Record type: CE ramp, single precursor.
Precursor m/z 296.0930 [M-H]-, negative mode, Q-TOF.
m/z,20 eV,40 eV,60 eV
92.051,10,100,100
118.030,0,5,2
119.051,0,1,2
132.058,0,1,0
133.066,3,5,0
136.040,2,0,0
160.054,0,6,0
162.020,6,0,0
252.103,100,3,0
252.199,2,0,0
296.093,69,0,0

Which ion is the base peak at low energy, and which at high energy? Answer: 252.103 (C16H14NO2-) and 92.051 (C6H6N-), respectively.
Q: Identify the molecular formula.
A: C17H15NO4
Q: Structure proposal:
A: O=C(Cc1ccc2c(c1)CCO2)Nc1ccc(C(=O)O)cc1
